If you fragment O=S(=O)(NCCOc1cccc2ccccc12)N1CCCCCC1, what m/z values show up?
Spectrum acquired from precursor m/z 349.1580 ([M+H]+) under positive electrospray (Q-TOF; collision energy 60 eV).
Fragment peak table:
mass=98.0974;height=993
mass=115.0551;height=866
mass=127.0552;height=748
mass=128.0623;height=547
mass=129.0704;height=399
mass=130.0665;height=542
mass=144.0579;height=999
mass=156.0813;height=541
Ion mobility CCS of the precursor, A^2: 172.8
